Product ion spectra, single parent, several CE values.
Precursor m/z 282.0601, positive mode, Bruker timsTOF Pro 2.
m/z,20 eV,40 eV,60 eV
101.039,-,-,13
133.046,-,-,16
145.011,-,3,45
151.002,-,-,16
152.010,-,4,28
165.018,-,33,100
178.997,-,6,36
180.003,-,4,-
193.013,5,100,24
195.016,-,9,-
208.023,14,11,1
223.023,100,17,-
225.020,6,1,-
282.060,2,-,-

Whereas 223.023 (C11H8FO2S+) is the most intense fragment under gentle conditions, 165.018 (C9H6FS+) prevails under harsh ones.
Question: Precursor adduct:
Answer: [M+H]+
Question: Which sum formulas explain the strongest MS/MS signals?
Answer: 223.023 C11H8FO2S+; 208.023 C10H7FNOS+; 193.013 C10H6FOS+; 178.997 C9H4FOS+; 165.018 C9H6FS+; 152.010 C8H5FS+; 151.002 C8H4FS+
Question: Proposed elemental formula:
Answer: C13H12FNO3S
Question: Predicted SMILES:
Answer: s1c(C(=O)OC)c(CNC(C)=O)c2c(F)cccc12
Question: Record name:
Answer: methyl 3-(acetamidomethyl)-4-fluoro-1-benzothiophene-2-carboxylate
